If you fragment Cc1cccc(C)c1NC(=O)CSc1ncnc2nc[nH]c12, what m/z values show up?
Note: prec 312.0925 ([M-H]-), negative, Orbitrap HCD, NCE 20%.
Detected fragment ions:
# M/Z	I (%)
165.0231	3
191.0024	54
238.1089	41
312.0915	100
